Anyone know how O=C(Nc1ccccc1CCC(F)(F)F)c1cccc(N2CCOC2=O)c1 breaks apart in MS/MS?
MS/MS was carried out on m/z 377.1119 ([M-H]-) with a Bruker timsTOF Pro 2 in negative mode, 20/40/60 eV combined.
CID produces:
peak 86.0230 / 0.04
peak 115.0419 / 0.02
peak 116.0503 / 0.04 C8H6N-
peak 146.0410 / 0.04 C9H5FN-
peak 148.0559 / 0.06 C9H7FN-
peak 162.0561 / 0.02 C9H8NO2-
peak 243.0921 / 0.06 C17H11N2-
peak 245.1084 / 0.09 C17H13N2-
peak 271.0884 / 0.07
peak 273.1029 / 0.12 C18H13N2O-
peak 317.0925 / 0.19 C19H13N2O3-
peak 330.1027 / 0.03
peak 331.1065 / 0.04 C18H14F3N2O-
peak 337.0989 / 0.07 C19H14FN2O3-
peak 357.1052 / 1.00 C19H15F2N2O3-
peak 377.1113 / 0.46 C19H16F3N2O3-
CCS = 205.8
